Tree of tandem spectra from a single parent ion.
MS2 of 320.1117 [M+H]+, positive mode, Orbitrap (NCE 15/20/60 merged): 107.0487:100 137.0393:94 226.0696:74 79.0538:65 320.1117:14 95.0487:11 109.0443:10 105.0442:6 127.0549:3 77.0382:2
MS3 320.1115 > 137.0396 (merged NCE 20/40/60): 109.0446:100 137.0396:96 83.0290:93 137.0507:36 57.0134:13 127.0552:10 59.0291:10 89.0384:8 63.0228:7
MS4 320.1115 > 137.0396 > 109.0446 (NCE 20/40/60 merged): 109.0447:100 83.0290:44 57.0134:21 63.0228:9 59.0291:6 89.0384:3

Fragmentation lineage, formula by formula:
C17H19FNO2S+ -(C9H13NOS)-> C8H6FO+ -(CO)-> C7H6F+
Question: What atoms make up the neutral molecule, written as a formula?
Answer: C17H18FNO2S
Question: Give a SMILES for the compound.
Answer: Cc1ccc(C(=O)N2CCSC(c3ccco3)CC2)cc1F
